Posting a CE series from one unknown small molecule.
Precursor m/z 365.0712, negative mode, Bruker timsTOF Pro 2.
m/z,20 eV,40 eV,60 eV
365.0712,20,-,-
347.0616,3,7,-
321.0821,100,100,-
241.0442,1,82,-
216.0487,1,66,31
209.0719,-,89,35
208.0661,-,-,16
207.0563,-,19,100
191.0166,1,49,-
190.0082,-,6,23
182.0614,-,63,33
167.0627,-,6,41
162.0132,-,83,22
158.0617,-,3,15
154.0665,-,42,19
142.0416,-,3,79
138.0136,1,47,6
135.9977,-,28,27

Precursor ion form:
[M-H]-
Write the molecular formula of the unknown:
C18H14N4O3S
Elucidated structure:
O=C(O)C1Cc2ccccc2CN1C(=O)c1csc(-c2ncccn2)n1
Compound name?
2-[2-(pyrimidin-2-yl)-1,3-thiazole-4-carbonyl]-1,2,3,4-tetrahydroisoquinoline-3-carboxylic acid
